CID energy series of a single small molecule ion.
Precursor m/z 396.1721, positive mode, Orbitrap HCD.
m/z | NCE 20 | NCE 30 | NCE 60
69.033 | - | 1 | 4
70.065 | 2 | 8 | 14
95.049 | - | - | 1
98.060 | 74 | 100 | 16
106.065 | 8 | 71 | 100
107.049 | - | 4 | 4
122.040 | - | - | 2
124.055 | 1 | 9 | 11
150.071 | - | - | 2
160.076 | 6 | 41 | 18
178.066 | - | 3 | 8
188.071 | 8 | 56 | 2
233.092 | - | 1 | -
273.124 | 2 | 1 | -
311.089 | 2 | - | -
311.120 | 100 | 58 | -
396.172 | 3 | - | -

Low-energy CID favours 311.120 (C18H16FN2O2+), whereas high-energy CID favours 106.065 (C7H8N+).
{"adduct": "[M+H]+", "fragments": "311.120 C18H16FN2O2+, 188.071 C11H10NO2+, 160.076 C10H10NO+, 124.055 C7H7FN+, 106.065 C7H8N+, 98.060 C5H8NO+, 70.065 C4H8N+", "formula": "C22H22FN3O3", "smiles": "c1(F)ccccc1N1CC(C(=O)Nc2ccc(CN3CCCC3=O)cc2)CC1=O"}
